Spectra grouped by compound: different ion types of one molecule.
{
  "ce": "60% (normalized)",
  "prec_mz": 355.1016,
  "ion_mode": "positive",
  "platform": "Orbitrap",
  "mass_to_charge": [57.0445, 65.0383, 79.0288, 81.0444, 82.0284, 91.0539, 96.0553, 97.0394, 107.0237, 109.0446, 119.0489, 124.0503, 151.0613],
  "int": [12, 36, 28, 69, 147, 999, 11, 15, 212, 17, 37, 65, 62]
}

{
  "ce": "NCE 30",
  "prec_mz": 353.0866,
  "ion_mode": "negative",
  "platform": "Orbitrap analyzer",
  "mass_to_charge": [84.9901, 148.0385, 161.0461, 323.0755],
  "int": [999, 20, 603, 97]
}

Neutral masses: 354.0943 from 355.1016 as [M+H]+; 354.0939 from 353.0866 as [M-H]-.
Which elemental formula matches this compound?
C15H13F3N4O3
Main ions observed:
from the [M-H]- precursor, 323.0755 C14H10F3N4O2-, 161.0461 C7H5N4O-, 84.9901 CF3O-
Inferred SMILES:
Cc1noc2ncnc(NC(CO)c3ccccc3OC(F)(F)F)c12
Name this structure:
2-({3-methyl-[1,2]oxazolo[5,4-d]pyrimidin-4-yl}amino)-2-[2-(trifluoromethoxy)phenyl]ethan-1-ol
